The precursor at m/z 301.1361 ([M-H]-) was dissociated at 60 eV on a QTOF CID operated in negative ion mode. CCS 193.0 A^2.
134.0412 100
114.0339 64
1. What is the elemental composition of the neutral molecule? C17H19FN2O2
2. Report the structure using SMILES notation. O=C(NCC12CCCC1OCC2)c1cc2c(F)cccc2[nH]1
